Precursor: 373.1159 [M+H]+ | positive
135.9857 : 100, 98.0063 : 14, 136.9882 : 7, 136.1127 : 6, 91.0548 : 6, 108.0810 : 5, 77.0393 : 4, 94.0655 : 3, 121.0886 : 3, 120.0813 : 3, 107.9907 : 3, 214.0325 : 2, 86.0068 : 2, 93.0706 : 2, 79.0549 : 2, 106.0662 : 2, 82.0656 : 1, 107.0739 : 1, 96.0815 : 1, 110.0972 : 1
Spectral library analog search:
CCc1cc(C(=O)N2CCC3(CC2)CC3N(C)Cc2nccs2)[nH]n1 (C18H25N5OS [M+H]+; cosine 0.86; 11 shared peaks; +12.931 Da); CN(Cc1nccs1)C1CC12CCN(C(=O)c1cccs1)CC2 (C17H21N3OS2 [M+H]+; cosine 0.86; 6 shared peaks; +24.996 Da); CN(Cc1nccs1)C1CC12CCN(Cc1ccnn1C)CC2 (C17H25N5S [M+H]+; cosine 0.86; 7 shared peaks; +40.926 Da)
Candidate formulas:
C10H22ClFN8S2 (+1.3 ppm), C18H20N4OS2 (+2.1 ppm), C15H13FN8O3 (-2.3 ppm), C13H26FN2O3PS2 (-5.4 ppm), C13H25ClN2O6S (-9.6 ppm); 128 CHNOPSFCl formulas within 10 ppm
Which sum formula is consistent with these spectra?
C18H20N4OS2
Going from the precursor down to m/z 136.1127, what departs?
C9H7N3OS2
Predicted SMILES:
n1ccsc1CN(C)C1CC12CCN(C(=O)c1sccc1C#N)CC2
MS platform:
Bruker timsTOF Pro 2
Which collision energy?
60 eV
Collision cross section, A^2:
178.6
